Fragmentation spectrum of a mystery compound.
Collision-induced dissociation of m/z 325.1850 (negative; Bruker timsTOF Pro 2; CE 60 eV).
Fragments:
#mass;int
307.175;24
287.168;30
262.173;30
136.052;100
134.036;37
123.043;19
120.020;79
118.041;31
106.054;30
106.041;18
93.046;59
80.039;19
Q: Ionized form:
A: [M-H]-
Q: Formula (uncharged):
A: C16H24F2N4O
Q: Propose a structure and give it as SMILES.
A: FC1(F)CCC(CN2CCCCC2c2[nH]ncc2C(N)=O)CC1
